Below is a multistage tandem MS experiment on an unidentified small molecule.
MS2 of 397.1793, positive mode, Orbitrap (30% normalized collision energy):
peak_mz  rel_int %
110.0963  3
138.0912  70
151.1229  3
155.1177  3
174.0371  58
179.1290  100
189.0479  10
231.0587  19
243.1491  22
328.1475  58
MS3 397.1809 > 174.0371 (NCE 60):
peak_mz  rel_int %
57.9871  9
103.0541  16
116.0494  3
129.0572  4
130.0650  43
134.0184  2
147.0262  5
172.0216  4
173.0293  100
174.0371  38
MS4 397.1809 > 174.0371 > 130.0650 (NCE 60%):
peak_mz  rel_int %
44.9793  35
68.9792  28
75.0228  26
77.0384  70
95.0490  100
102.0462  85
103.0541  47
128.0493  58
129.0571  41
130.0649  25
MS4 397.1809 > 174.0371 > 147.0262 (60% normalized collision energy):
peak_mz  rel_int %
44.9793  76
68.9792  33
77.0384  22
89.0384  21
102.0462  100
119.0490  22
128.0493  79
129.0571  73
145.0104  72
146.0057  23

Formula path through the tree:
C20H25N6OS+ -(C10H17N5O)-> C10H8NS+ -(CS)-> C9H8N+
C20H25N6OS+ -(C10H17N5O)-> C10H8NS+ -(CHN)-> C9H7S+
ADDUCT	[M+H]+
FORMULA	C20H24N6OS
SMILES	O=C(CN1CCC(Cn2ccnn2)CC1)NC(c1ccccc1)c1nccs1
